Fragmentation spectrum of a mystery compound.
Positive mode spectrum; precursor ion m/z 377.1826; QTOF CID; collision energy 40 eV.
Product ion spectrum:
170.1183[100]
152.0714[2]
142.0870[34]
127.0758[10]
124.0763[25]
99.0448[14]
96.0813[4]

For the [M+H]+ case the neutral comes to 377.1826 - 1.0073 = 376.1753 Da.
83 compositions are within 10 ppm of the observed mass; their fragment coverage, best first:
C11H24N10O3S -0.1 ppm, 100%
C15H25FN4O6 -1.3 ppm, 100%
C18H24N4O5 +1.7 ppm, 100%
C16H29N2O6P -2.7 ppm, 100%
C17H29ClN2O5 -3.1 ppm, 100%
Tied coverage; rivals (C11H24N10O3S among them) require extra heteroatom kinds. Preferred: C18H24N4O5, +1.7 ppm, RDBE 9.
Main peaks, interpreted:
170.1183 C9H16NO2+, loss of C9H9N3O3
142.0870 C7H12NO2+, loss of C11H13N3O3
127.0758 C7H11O2+, loss of C11H14N4O3
124.0763 C7H10NO+, loss of C11H15N3O4
99.0448 C5H7O2+, loss of C13H18N4O3
Rough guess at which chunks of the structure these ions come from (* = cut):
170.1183 *CN1CCCC(C(=O)OCC)C1
Verdict: c1c(NC(=O)CN2CCCC(C(=O)OCC)C2)cc(C(N)=O)cc1C(N)=O (formula C18H24N4O5).
